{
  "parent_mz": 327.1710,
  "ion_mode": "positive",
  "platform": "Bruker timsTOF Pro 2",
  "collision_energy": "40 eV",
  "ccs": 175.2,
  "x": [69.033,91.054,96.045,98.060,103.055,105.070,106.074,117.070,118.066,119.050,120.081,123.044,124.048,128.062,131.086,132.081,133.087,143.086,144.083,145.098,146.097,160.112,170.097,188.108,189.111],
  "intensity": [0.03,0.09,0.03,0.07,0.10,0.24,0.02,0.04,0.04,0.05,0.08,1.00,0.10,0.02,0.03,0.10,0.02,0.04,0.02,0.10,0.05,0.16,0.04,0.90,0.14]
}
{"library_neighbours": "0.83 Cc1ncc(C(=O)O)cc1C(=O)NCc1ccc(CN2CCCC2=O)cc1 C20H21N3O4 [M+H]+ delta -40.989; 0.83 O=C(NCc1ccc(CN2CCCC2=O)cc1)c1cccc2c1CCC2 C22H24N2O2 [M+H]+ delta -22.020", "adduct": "[M+H]+", "formula": "C19H22N2O3", "precursor_ion": "C19H23N2O3+", "fragments": "188.108 C12H14NO+, 160.112 C11H14N+, 132.081 C9H10N+, 123.044 C7H7O2+, 105.070 C8H9+", "groups": "amide; lactam; benzene ring; furan", "smiles": "C(C)c1occc1C(=O)NCc1ccc(CN2CCCC2=O)cc1"}
